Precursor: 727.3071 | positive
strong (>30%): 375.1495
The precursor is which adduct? [2M+Na]+
Molecular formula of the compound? C18H22F2N2O3
Instrument: Bruker timsTOF Pro 2
Which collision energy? 20 eV
CCS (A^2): 253.8
